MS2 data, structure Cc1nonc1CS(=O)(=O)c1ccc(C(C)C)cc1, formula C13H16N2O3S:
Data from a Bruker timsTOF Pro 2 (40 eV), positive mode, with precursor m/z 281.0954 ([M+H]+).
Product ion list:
MEDIUM, 5 to 30% at m/z 77.0396 [C6H5+], 97.0403 [C4H5N2O+], 103.0543 [C8H7+], 104.0625 [C8H8+], 105.0704 [C8H9+], 117.0704 [C9H9+], 118.0777 [C9H10+], 125.0057 [C6H5OS+], 133.1024, 139.0221 [C7H7OS+], 141.0010 [C6H5O2S+], 147.0930, 167.0529 [C9H11OS+].
STRONG, over 30% at m/z 91.0548 [C7H7+], 119.0860 [C9H11+], 152.0298 [C8H8OS+].
